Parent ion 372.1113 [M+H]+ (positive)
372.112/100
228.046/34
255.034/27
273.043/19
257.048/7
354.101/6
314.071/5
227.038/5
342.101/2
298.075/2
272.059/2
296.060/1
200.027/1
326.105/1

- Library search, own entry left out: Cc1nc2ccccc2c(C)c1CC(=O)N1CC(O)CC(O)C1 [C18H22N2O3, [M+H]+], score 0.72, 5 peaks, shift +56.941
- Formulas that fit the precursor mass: C19H18ClN3O3 (+1.0 ppm), C14H19Cl2N7O (+3.3 ppm), C12H12F3N9O2 (-7.0 ppm), C16H22ClN3O3S (-8.1 ppm); 116 CHNOPSFCl formulas within 10 ppm
- Based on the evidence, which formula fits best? C19H18ClN3O3
- Assigned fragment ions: 354.101 C19H17ClN3O2+, 257.048 C14H10ClN2O+, 255.034 C14H8ClN2O+
- Report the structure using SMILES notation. O=C(c1ccc2ncn(-c3ccc(Cl)cc3)c2c1)N1CC(O)CC1CO
- Which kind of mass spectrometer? Bruker timsTOF Pro 2
- Energy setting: 40 eV
- CCS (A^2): 194.3
